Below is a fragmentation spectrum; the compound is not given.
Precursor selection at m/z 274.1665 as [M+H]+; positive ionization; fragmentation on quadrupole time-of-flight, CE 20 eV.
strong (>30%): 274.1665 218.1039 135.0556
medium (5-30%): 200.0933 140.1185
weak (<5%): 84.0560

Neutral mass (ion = [M+H]+): 274.1665 - 1.0073 = 273.1592 Da.
Searched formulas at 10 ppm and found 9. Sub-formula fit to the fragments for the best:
C6H21ClFN9 -0.1 ppm, 81%
C14H19N5O +1.0 ppm, 100%
C12H24N3O2P -5.1 ppm, 58%
C13H23NO5 +5.9 ppm, 58%
Peak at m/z 140.1185: consistent with C7H14N3+ from C14H19N5O, impossible for C6H21ClFN9.
The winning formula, C14H19N5O, shows a +1.0 ppm deviation and RDBE 8.
Peak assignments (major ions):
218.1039 C10H12N5O+, loss of butene (C4H8)
200.0933 C10H10N5+, loss of C4H10O
140.1185 C7H14N3+, loss of C7H6N2O
135.0556 C7H7N2O+, loss of C7H13N3
Observed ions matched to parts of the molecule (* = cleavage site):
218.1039 *n1nccc1NC(=O)c1cc(C2CC2)[nH]n1
140.1185 *Nc1ccnn1CC(C)C
135.0556 *C(=O)c1cc(C2CC2)[nH]n1
Note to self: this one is CC(C)Cn1nccc1NC(=O)c1cc(C2CC2)[nH]n1, C14H19N5O.
